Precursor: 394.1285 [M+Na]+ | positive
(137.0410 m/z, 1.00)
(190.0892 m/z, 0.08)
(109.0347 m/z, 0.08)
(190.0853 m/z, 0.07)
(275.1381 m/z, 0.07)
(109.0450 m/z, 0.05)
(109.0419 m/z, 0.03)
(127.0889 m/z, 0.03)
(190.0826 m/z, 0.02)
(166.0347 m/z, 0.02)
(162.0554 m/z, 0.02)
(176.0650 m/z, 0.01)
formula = C18H18FN5O3
fragments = 137.0410 C8H6FO+; 109.0450 C7H6F+
smiles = Cc1ccc(F)c(C(=O)N2CCOCC2c2noc(-c3cnn(C)c3)n2)c1
instrument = Bruker timsTOF Pro 2
collision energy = 40 eV
ccs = 197.5
